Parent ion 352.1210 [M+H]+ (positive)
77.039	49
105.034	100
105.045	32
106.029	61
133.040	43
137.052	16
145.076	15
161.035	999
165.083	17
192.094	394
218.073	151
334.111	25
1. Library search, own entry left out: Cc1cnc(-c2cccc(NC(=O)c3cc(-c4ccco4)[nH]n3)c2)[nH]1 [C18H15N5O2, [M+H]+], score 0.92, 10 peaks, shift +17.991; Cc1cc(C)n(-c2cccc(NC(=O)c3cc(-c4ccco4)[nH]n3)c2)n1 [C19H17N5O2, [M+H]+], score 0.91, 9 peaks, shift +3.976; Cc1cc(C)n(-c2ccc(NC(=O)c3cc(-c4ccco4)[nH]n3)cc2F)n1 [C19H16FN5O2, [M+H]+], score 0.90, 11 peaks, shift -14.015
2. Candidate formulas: C20H18ClN3O (-0.3 ppm), C18H14FN5O2 (+1.6 ppm), C14H20ClF2N3O3 (-6.8 ppm), C15H24ClFNO3P (-8.3 ppm), C18H19F2NO2S (+9.3 ppm); 79 CHNOPSFCl formulas within 10 ppm
3. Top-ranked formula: C18H14FN5O2
4. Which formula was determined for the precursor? C18H15FN5O2+
5. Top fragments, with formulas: 218.073 C11H9FN3O+; 192.094 C10H11FN3+; 161.035 C8H5N2O2+; 133.040 C7H5N2O+; 77.039 C6H5+
6. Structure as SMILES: c1c(NC(=O)c2cc(-c3ccco3)[nH]n2)ccc(-n2cc(C)cn2)c1F
7. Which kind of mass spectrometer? Bruker timsTOF Pro 2
8. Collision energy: 40 eV
9. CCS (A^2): 189.4
